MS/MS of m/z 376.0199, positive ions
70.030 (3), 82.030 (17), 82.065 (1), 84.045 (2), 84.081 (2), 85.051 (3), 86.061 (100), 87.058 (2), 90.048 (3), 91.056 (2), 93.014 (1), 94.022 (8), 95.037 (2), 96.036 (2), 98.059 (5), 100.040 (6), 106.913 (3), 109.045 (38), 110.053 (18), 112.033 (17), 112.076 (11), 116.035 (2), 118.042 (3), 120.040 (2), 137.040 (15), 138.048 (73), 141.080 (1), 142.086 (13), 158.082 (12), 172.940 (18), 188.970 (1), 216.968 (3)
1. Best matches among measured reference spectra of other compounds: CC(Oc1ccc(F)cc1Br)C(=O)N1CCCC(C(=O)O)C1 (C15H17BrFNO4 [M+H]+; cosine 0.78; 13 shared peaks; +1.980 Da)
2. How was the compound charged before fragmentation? [M+H]+
3. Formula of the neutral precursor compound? C14H15BrFNO5
4. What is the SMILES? CC(Oc1ccc(F)cc1Br)C(=O)N1CCOC(C(=O)O)C1
5. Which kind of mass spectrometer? Bruker timsTOF Pro 2
6. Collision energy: 60 eV
7. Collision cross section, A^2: 169.6
